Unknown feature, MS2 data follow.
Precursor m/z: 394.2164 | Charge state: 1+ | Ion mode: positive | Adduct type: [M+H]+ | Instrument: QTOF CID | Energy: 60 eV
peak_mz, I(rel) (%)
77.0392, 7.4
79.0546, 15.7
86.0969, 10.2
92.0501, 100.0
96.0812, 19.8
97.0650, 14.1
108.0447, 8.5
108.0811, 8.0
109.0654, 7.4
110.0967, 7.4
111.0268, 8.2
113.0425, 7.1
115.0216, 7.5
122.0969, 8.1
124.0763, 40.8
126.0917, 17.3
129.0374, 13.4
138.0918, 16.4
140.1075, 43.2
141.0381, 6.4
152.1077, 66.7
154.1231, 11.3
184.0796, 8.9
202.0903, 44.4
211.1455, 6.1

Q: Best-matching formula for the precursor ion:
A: C20H32N3O3S+
Q: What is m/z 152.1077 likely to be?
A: C9H14NO+
Q: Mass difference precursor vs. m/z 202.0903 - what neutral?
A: C11H16N2O
Q: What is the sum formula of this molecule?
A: C20H31N3O3S
Q: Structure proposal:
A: CC(C)CNC(=O)CN1CCOC2(CCS(=O)(=Nc3ccccc3)CC2)C1
Q: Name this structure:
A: N-(2-methylpropyl)-2-[9-oxo-9-(phenylimino)-1-oxa-9lambda6-thia-4-azaspiro[5.5]undecan-4-yl]acetamide
